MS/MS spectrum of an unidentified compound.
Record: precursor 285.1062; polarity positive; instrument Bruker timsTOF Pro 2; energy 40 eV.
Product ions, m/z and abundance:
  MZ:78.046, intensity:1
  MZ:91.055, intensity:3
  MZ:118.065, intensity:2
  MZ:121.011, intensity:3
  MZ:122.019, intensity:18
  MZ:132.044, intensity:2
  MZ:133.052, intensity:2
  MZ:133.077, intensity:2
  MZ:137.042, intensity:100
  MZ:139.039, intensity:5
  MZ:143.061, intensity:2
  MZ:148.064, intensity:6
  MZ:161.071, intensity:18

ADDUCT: [M+H]+
NEUTRAL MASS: 284.0983
PRECURSOR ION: C16H17N2OS+
FRAGMENTS: 161.071 C9H9N2O+; 137.042 C8H9S+; 122.019 C7H6S+
DIAGNOSTIC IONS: 91.055 = benzyl/tropylium
FORMULA: C16H16N2OS
RDBE: 10
GROUPS: lactam, aniline nitrogen, thioether, benzene ring
SMILES: CSc1ccc(CNc2ccc3c(c2)C(=O)NC3)cc1
